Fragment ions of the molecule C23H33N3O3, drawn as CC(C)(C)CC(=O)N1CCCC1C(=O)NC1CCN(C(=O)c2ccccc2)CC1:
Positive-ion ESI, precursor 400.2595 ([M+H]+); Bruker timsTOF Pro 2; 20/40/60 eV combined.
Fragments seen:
Intense, above 30% of base peak: 70.066 [C4H8N+] 168.139 [C10H18NO+] 196.134 [C11H18NO2+] 302.188 [C17H24N3O2+] 400.261 [C23H34N3O3+]. Moderate, 5-30%: 105.034 [C7H5O+] 188.108 [C12H14NO+] 205.134 [C12H17N2O+]. Faint, below 5%: 77.039 [C6H5+] 99.081 [C6H11O+].
CCS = 197.6
